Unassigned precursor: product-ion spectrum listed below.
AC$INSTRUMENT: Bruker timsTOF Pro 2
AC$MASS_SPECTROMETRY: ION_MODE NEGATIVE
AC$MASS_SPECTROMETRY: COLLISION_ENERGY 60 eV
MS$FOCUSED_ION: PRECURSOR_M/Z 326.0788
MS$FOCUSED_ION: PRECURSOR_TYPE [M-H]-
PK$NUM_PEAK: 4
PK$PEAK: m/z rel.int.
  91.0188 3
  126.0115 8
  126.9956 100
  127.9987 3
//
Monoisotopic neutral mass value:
327.0874
Report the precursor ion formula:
C15H17ClNO5-
For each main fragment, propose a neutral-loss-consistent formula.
126.9956 C6H4ClO-
m/z 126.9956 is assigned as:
C6H4ClO-
Identify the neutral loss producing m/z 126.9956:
C9H13NO4
Based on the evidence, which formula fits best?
C15H18ClNO5
RDBE:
7
Detected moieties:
carboxylic acid; amide; methoxy; benzene ring; pyrrolidine; aryl chloride
Propose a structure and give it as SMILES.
COCC1(C(=O)O)CCN(C(=O)COc2ccc(Cl)cc2)C1
Common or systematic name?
1-[2-(4-chlorophenoxy)acetyl]-3-(methoxymethyl)pyrrolidine-3-carboxylic acid
